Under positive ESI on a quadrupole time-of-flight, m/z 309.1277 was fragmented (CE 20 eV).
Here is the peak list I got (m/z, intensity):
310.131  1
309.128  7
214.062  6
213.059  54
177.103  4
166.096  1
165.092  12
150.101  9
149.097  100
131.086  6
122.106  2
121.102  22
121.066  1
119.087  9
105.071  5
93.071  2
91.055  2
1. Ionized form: [M+H]+
2. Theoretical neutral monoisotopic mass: 308.1195
3. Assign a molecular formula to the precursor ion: C15H21N2O3S+
4. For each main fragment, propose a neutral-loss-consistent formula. 213.059 C10H13O3S+, 149.097 C10H13O+, 131.086 C10H11+, 121.102 C9H13+, 119.087 C9H11+
5. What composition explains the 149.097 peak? C10H13O+
6. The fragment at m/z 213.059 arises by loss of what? C5H8N2
7. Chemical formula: C15H20N2O3S
8. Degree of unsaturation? 7
9. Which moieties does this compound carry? methoxy; benzene ring; pyrazole
10. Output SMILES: COc1c(C)cc(S(=O)(=O)n2nc(C)cc2C)c(C)c1C
11. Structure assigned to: 1-(4-methoxy-2,3,5-trimethylbenzenesulfonyl)-3,5-dimethyl-1H-pyrazole
